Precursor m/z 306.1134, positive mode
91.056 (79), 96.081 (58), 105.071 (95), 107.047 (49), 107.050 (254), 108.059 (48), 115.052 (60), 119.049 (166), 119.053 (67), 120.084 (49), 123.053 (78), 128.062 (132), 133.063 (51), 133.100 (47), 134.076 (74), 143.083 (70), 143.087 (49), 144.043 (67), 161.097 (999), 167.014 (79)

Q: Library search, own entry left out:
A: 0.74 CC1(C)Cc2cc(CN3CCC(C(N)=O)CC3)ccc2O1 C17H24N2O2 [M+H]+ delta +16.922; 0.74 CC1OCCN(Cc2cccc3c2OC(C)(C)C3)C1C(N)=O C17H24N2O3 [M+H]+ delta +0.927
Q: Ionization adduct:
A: [M+Na]+
Q: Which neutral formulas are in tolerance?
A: C14H21NO3S (-0.1 ppm), C14H19ClFN3 (-3.4 ppm), C10H21NO8 (-9.0 ppm); 22 CHNOPSFCl formulas within 10 ppm
Q: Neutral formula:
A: C14H21NO3S
Q: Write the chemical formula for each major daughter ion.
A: 161.097 C11H13O+, 119.049 C8H7O+, 107.050 C7H7O+
Q: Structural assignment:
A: CCCS(=O)(=O)NC1CC(C)(C)Oc2ccccc21
Q: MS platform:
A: Bruker timsTOF Pro 2
Q: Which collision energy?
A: 40 eV
Q: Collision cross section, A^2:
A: 168.9
